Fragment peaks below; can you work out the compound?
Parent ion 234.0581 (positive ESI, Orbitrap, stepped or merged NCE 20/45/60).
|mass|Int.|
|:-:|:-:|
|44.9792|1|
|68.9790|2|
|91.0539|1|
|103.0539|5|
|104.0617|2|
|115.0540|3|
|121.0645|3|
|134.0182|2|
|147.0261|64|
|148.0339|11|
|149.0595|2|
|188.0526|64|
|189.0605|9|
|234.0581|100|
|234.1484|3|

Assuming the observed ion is [M+H]+, M is 234.0581 - 1.0073 = 233.0508 Da.
Accurate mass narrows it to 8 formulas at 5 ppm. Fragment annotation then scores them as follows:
C12H11NO2S -1.0 ppm, 100%
C6H10F3NO5 -1.2 ppm, 81%
C10H5F2N5 -2.1 ppm, 6%
C9H9F2NO4 +3.7 ppm, 8%
C12H11NO2S accounts for m/z 103.0539 as C8H7+, something the runner-up C6H10F3NO5 cannot do.
Fragment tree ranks C12H11NO2S first (-1.0 ppm, RDBE 8).
Going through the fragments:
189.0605 C11H11NS+, loss of CHO2
188.0526 C11H10NS+, loss of formic acid (or H2O + CO) (CH2O2)
103.0539 C8H7+, loss of C4H5NO2S
Portions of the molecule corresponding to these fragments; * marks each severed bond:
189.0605 *Cc1ccc(-c2csc(C)n2)cc1
188.0526 *Cc1ccc(-c2csc(C)n2)cc1
Final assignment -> 2-[4-(2-methyl-1,3-thiazol-4-yl)phenyl]acetic acid, C12H11NO2S, Cc1nc(-c2ccc(CC(=O)O)cc2)cs1
